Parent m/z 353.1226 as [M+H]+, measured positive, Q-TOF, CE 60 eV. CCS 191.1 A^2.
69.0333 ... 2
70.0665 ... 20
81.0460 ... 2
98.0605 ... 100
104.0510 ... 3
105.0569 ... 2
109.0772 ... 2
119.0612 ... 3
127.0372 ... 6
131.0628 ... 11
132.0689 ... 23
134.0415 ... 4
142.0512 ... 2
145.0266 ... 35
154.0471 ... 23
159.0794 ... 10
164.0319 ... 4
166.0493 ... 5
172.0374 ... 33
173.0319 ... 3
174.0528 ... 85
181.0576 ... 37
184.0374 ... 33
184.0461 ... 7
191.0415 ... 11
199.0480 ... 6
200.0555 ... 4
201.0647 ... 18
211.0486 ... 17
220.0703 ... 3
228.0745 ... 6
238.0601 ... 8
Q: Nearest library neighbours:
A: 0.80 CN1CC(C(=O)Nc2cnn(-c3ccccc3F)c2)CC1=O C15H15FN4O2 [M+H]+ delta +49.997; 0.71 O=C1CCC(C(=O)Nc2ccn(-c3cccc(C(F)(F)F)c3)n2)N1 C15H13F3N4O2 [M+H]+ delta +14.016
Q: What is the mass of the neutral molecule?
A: 352.1147
Q: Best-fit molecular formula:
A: C16H15F3N4O2
Q: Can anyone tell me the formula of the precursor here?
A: C16H16F3N4O2+
Q: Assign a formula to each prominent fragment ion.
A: 211.0486 C10H6F3N2+; 191.0415 C10H5F2N2+; 145.0266 C7H4F3+; 98.0605 C5H8NO+; 70.0665 C4H8N+
Q: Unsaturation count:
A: 10
Q: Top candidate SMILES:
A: O=C1CCCC(C(=O)Nc2cnn(-c3ccc(C(F)(F)F)cc3)c2)N1
Q: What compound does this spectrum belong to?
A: (2R)-6-oxo-N-{1-[4-(trifluoromethyl)phenyl]-1H-pyrazol-4-yl}piperidine-2-carboxamide
